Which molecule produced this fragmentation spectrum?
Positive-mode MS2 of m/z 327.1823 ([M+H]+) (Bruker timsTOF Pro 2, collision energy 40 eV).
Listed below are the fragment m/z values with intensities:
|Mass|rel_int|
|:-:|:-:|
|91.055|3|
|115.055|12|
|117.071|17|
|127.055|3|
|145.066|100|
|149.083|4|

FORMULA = C18H22N4O2
GROUPS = methoxy, tertiary amine, benzene ring, pyrrolidine
NAME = 5-[(2S,4R)-1-[(2H-chromen-3-yl)methyl]-4-methoxypyrrolidin-2-yl]-3-methyl-1H-1,2,4-triazole
SMILES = COC1CC(c2nc(C)n[nH]2)N(CC2=Cc3ccccc3OC2)C1
